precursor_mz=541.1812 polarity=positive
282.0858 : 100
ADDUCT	[2M+Na]+
FORMULA	C13H13N3O3
INSTRUMENT	Bruker timsTOF Pro 2
COLLISION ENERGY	40 eV
CCS	262.7
